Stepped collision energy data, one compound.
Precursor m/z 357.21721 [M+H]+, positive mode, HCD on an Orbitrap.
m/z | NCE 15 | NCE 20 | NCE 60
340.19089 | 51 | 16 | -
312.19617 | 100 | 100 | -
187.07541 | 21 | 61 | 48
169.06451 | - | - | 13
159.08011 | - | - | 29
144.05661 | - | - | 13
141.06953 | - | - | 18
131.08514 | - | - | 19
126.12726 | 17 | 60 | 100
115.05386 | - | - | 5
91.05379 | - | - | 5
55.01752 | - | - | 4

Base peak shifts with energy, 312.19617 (C20H26NO2+) first, then 126.12726 (C8H16N+) at the top of the ramp.
1. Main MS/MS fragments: 340.19089 C21H26NO3+; 312.19617 C20H26NO2+; 187.07541 C12H11O2+; 169.06451 C12H9O+; 159.08011 C11H11O+; 144.05661 C10H8O+; 141.06953 C11H9+; 131.08514 C10H11+
2. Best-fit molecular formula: C21H28N2O3
3. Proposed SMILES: CC1(C)CCC(NC(=O)C2CC23CCOc2ccccc23)(C(N)=O)CC1
